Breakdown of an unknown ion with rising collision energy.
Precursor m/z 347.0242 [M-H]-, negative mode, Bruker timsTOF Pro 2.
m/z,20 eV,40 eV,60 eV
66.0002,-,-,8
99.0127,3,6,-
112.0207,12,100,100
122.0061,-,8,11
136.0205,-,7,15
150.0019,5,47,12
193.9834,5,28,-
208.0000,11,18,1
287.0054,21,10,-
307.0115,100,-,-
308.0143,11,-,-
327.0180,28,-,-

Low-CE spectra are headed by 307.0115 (C14H9ClFN2OS-); high-CE spectra are headed by 112.0207 (C5H3FNO-).
- Assign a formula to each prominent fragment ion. 327.0180 C14H10ClF2N2OS-, 307.0115 C14H9ClFN2OS-, 287.0054 C14H8ClN2OS-, 193.9834 C9H5ClNS-, 150.0019 C7H4NOS-, 112.0207 C5H3FNO-
- Elemental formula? C14H12ClF3N2OS
- Can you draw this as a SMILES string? O=C(CCC(F)(F)F)NCc1cnc(-c2ccc(Cl)cc2)s1
